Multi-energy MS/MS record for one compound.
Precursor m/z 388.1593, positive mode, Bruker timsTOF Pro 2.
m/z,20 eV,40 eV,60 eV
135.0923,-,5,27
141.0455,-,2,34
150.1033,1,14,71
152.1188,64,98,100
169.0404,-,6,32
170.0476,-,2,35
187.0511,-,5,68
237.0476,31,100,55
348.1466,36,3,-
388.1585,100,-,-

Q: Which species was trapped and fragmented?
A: [M+H]+
Q: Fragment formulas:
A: 348.1466 C19H18N5O2+; 237.0476 C11H7F2N2O2+; 187.0511 C10H7N2O2+
Q: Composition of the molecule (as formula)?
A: C19H19F2N5O2
Q: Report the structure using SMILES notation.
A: C(=O)(c1c[nH]nc1-c1cccc(OC(F)F)c1)N1CCC(c2ccn[nH]2)CC1
Q: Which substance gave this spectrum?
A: 1-{3-[3-(difluoromethoxy)phenyl]-1H-pyrazole-4-carbonyl}-4-(1H-pyrazol-5-yl)piperidine
